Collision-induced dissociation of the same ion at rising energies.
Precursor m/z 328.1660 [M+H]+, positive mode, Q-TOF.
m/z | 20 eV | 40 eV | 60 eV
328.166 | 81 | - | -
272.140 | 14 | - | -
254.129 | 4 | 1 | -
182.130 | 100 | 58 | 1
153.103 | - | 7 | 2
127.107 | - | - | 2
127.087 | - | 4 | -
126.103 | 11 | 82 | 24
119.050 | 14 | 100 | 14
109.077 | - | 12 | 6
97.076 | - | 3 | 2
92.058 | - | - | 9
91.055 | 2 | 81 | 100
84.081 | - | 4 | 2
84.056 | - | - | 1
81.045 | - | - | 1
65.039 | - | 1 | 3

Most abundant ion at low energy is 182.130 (C9H16N3O+); at high energy it is 91.055 (C7H7+).
Fragments: 272.140 C15H18N3O2+, 182.130 C9H16N3O+, 126.103 C6H12N3+, 119.050 C8H7O+, 109.077 C6H9N2+, 91.055 C7H7+
Formula: C18H21N3O3
Smiles: C(=O)(C1COc2ccccc21)N1CCCC(c2noc(CC)n2)C1
